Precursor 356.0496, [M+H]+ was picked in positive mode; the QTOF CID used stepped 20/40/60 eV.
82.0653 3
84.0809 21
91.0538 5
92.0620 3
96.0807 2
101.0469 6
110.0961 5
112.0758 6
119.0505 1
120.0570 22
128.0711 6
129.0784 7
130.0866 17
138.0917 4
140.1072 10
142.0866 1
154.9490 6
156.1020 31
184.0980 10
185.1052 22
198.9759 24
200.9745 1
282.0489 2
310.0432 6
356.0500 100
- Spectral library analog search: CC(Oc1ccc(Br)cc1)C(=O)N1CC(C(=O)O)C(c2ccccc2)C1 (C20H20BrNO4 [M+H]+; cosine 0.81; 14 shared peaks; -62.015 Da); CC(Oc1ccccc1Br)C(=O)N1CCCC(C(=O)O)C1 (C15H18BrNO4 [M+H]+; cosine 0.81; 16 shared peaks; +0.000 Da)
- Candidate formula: C15H18BrNO4
- Assign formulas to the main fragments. 198.9759 C8H8BrO+; 185.1052 C9H15NO3+; 184.0980 C9H14NO3+; 156.1020 C8H14NO2+; 140.1072 C8H14NO+; 130.0866 C6H12NO2+; 120.0570 C8H8O+; 84.0809 C5H10N+
- Chemical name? 1-[2-(3-bromophenoxy)propanoyl]-3-methylpyrrolidine-3-carboxylic acid
- Structure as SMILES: CC(Oc1cccc(Br)c1)C(=O)N1CCC(C)(C(=O)O)C1
